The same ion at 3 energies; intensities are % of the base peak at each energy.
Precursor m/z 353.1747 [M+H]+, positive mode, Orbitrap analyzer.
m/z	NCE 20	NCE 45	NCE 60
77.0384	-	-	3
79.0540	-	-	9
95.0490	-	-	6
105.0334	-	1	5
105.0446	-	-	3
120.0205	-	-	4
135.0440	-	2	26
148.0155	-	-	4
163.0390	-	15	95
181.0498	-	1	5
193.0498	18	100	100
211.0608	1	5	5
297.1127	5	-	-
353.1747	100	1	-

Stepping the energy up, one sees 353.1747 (C22H25O4+) lose its lead to 193.0498 (C10H9O4+).
{"fragments": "193.0498 C10H9O4+; 163.0390 C9H7O3+; 135.0440 C8H7O2+", "formula": "C22H24O4", "class": "Flavonoids / Flavans", "np_class": "Shikimates and Phenylpropanoids; Flavonoids", "smiles": "COc1cc(OC)c2c(c1CC=C(C)C)OC(c1ccccc1)CC2=O", "name": "candidone"}
